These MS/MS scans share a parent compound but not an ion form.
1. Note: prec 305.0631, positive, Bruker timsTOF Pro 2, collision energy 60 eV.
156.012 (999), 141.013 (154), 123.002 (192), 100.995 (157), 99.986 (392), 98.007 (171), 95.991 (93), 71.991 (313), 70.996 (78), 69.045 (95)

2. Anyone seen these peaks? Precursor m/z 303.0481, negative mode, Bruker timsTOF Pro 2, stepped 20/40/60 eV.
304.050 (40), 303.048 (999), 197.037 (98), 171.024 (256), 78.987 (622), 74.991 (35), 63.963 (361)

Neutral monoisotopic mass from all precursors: 304.0558 from 305.0631 as [M+H]+; 304.0554 from 303.0481 as [M-H]-.
1. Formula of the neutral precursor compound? C11H16N2O4S2
2. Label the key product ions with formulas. from the [M-H]- precursor, 171.024 C6H7N2O2S-; 78.987 CH3O2S-; 74.991 C2H3OS-; 63.963 O2S-
3. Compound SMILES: COCc1nc(C(=O)NC2(C)CCS(=O)(=O)C2)cs1
